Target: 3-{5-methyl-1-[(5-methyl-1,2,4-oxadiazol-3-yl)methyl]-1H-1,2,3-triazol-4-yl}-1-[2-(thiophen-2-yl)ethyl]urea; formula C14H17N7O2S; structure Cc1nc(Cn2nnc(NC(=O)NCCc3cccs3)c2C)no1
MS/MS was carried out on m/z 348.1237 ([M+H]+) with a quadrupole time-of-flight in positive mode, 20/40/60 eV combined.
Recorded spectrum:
mass: 77.039; intensity: 10 | mass: 81.045; intensity: 14; ann: C4H5N2+ | mass: 83.061; intensity: 64 | mass: 97.041; intensity: 9; ann: C4H5N2O+ | mass: 108.056; intensity: 25 | mass: 109.040; intensity: 10 |
mass: 111.027; intensity: 100; ann: C6H7S+ | mass: 125.083; intensity: 16 | mass: 137.046; intensity: 14; ann: C5H5N4O+ | mass: 151.062; intensity: 12; ann: C6H7N4O+ | mass: 167.093; intensity: 16; ann: C7H11N4O+ | mass: 193.073; intensity: 12 |
mass: 221.079; intensity: 92; ann: C8H9N6O2+ | mass: 238.105; intensity: 73; ann: C8H12N7O2+ | mass: 250.105; intensity: 22; ann: C9H12N7O2+ | mass: 348.124; intensity: 80; ann: C14H18N7O2S+
Collision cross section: 180.0
